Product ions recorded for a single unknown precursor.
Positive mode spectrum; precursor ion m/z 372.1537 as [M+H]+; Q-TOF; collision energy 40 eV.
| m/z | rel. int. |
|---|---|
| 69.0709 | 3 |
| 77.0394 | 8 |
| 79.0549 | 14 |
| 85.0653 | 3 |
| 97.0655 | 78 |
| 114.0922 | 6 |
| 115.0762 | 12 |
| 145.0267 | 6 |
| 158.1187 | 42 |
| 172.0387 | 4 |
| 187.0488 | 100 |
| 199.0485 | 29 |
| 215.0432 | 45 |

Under [M+H]+, neutral M equals 372.1537 - 1.0073 = 371.1464 Da.
formula_candidates=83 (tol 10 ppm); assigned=C17H20F3N3O3; error=+2.0 ppm; rdbe=8
Consistent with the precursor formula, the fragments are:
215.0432 C9H6F3N2O+, loss of C8H15NO2
199.0485 C9H6F3N2+, loss of C8H15NO3
187.0488 C8H6F3N2+, loss of C9H15NO3
158.1187 C8H16NO2+, loss of C9H5F3N2O
145.0267 C7H4F3+, loss of C10H17N3O3
115.0762 C6H11O2+, loss of C11H10F3N3O
114.0922 C6H12NO+, loss of C11H9F3N2O2
97.0655 C6H9O+, loss of C11H12F3N3O2
69.0709 C5H9+, loss of C12H12F3N3O3
The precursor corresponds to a C17H20F3N3O3 species with structure CN(Cc1nc(-c2ccc(C(F)(F)F)cc2)no1)C1(CO)CCOCC1.
